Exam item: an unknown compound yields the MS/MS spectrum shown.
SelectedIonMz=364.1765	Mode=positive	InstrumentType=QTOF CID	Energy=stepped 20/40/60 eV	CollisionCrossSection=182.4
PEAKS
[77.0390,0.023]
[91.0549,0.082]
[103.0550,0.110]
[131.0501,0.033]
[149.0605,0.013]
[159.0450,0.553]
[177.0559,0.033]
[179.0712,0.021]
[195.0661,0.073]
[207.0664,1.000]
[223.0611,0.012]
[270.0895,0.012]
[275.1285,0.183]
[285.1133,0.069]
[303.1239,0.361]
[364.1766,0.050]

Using [M+H]+, the arithmetic 364.1765 - 1.0073 gives 363.1692 Da for M.
51 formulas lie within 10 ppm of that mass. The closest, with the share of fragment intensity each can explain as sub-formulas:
C20H21N5O2 -0.8 ppm, 97%
C19H25NO6 +2.9 ppm, 97%
C18H26N3O3P -5.4 ppm, 85%
C20H26FNO2S +6.6 ppm, 98%
Same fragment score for C19H25NO6 and C20H26FNO2S; reported formula C19H25NO6 (error +2.9 ppm, RDBE 8).
Consistent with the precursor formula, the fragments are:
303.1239 C17H19O5+, loss of C2H7NO
275.1285 C16H19O4+, loss of C3H7NO2
207.0664 C11H11O4+, loss of C8H15NO2
195.0661 C10H11O4+, loss of C9H15NO2
159.0450 C10H7O2+, loss of C9H19NO4
103.0550 C8H7+, loss of C11H19NO6
91.0549 C7H7+, loss of C12H19NO6; benzyl/tropylium
Conclusion: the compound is O(C)c1c(C)c2c(c(O)c1CC=C(C)CCC(=O)NOCC)C(=O)OC2, formula C19H25NO6.
